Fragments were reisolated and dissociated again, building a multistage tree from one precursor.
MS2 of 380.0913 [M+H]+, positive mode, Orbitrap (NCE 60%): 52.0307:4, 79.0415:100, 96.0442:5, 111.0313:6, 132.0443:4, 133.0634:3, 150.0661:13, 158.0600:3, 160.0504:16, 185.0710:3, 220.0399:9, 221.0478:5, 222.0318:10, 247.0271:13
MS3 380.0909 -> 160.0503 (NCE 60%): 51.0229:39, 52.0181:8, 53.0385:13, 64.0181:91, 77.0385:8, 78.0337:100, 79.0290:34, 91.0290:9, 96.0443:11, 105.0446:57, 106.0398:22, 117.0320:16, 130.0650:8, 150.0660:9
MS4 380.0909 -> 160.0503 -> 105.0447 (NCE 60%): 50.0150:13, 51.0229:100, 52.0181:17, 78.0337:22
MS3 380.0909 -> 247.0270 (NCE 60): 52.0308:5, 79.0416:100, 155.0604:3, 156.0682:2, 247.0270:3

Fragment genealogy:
C19H15ClN5O2+ -(C11H9ClN2O)-> C8H6N3O+ -(C2HNO)-> C6H5N2+
C19H15ClN5O2+ -(C7H7N3)-> C12H8ClN2O2+
1. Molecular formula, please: C19H14ClN5O2
2. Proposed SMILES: Clc1cc(NC(=O)c2cnc3n[nH]c(C)c3c2)ccc1Oc1ccncc1
